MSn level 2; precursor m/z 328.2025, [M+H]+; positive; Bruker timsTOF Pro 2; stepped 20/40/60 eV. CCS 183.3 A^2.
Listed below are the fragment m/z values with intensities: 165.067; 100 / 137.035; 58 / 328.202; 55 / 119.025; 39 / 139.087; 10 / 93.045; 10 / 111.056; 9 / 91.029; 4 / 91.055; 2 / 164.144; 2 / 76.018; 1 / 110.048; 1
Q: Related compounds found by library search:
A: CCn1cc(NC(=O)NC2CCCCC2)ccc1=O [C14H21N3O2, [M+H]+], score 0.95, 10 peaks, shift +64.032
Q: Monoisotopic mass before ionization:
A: 327.1947
Q: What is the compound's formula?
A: C19H25N3O2
Q: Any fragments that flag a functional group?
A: 91.055 = benzyl/tropylium
Q: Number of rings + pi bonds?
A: 9
Q: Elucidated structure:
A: CCn1cc(NC(=O)NC(C)(C)CCc2ccccc2)ccc1=O
